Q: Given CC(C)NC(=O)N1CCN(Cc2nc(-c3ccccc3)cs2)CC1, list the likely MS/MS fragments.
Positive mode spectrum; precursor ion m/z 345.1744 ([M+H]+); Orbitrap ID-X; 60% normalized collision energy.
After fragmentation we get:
m/z (Th):
44.0493 56.0492 70.0648 84.0679 99.0914 134.0184 174.0374
Intensity:
4.3 13.6 17.7 3.0 100.0 4.9 6.1
assignment:
[C2H6N+] [C3H6N+] [C4H8N+] [C4H8N2+] [C5H11N2+] - [C10H8NS+]
